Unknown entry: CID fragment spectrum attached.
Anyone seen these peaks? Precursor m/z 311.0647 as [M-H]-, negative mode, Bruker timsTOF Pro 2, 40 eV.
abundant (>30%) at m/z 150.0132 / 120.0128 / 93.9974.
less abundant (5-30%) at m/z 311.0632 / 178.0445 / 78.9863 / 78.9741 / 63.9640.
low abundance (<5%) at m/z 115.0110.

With [M-H]- as the ion type, we get M = 311.0647 + 1.0073 = 312.0720.
72 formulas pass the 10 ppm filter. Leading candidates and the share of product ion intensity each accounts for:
C12H16N4O2S2 +1.6 ppm, 100%
C11H18ClFN2O3S +2.9 ppm, 100%
C10H21N2O3PS2 -3.7 ppm, 100%
C9H14F2N4O4S +5.1 ppm, 100%
Candidate C12H16N4O2S2 preferred (+1.6 ppm, RDBE 7); candidates such as C10H21N2O3PS2 achieve the same coverage only with more heteroatom kinds.
Annotated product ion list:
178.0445 C8H8N3S-, loss of C4H7NO2S
150.0132 C6H4N3S-, loss of C6H11NO2S
120.0128 C3H6NO2S-, loss of C9H9N3S
93.9974 CH4NO2S-, loss of C11H11N3S
78.9863 CH3O2S-, loss of C11H12N4S
78.9741 HNO2S-, loss of C12H14N3S
63.9640 O2S-, loss of C12H15N4S
Suggested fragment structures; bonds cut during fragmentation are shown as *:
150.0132 *N(*)c1ncnc2sccc12
93.9974 *NS(C)(=O)=O
78.9863 *S(C)(=O)=O
78.9741 *NS(*)(=O)=O
The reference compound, s1ccc2c(N3CCC(NS(C)(=O)=O)CC3)ncnc12, has the formula C12H16N4O2S2.
